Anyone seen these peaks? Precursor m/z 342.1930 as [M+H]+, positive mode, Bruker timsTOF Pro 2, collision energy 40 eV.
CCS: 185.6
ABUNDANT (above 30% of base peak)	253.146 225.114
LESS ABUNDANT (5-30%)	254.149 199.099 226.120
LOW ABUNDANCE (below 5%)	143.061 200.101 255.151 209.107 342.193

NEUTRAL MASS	341.1852
PRECURSOR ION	C18H24N5O2+
FRAGMENTS	253.146 C15H17N4+; 225.114 C13H13N4+; 199.099 C11H11N4+; 143.061 C9H7N2+
FORMULA	C18H23N5O2
RDBE	10
GROUPS	aniline nitrogen; carbamate; benzene ring; piperidine; pyrimidine
SMILES	CN(C)C(=O)OC1CCCN(c2cc(Nc3ccccc3)ncn2)C1
